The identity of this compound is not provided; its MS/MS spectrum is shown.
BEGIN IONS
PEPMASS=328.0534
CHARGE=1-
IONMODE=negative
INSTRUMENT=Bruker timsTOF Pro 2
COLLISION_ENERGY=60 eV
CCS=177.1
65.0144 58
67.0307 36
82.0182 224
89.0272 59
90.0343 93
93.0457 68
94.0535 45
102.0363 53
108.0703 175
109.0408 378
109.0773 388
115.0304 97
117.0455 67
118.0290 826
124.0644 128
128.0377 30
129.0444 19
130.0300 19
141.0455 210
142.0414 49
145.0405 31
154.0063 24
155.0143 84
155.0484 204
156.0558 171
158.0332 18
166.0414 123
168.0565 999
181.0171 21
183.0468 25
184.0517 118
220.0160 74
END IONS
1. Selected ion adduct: [M-H]-
2. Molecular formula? C13H16ClN3O3S
3. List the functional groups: alcohol; aniline nitrogen; sulfonamide; benzene ring; imidazole; aryl chloride
4. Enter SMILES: c1ccc(NS(=O)(=O)c2cn(C(C)C)cn2)c(Cl)c1CO
5. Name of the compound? N-[2-chloro-3-(hydroxymethyl)phenyl]-1-(propan-2-yl)-1H-imidazole-4-sulfonamide
